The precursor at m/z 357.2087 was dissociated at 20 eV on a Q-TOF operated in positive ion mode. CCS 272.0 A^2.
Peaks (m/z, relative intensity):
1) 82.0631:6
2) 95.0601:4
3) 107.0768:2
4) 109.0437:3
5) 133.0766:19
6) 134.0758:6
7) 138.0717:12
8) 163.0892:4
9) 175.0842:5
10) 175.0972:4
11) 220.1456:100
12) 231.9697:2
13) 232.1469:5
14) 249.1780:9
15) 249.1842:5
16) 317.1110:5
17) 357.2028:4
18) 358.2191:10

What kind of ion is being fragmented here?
[M+H]+
What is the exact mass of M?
356.2012
Write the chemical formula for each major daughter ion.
249.1780 C15H22FN2+; 232.1469 C13H18N3O+; 220.1456 C12H18N3O+; 138.0717 C8H9FN+; 133.0766 C8H9N2+
What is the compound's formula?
C20H25FN4O
Propose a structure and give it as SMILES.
Cn1cc(C2C(CNCc3ccccc3F)CCC(=O)N2C2CC2)cn1
